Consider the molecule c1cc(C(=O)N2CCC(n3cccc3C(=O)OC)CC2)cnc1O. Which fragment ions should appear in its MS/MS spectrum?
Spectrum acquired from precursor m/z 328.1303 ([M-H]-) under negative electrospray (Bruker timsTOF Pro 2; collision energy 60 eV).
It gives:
peaks = [(64.0196, 7.1), (65.0275, 15.8), (92.0148, 14.4), (93.0223, 38.7), (94.0304, 20.3), (109.0173, 25.8), (120.0460, 6.7), (124.0408, 100.0), (148.1003, 10.8), (149.0360, 25.2), (175.0879, 12.5), (203.0832, 8.6)]
CCS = 189.9
